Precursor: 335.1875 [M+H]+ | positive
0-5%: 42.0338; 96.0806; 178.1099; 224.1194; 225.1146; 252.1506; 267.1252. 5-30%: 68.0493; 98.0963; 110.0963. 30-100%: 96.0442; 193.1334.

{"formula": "C17H23FN4O2", "precursor_ion": "C17H24FN4O2+", "smiles": "Cc1cc(CN2CCC(COc3nc(C)nc(C)c3F)CC2)on1", "instrument": "Orbitrap ID-X", "collision_energy": "NCE 45"}
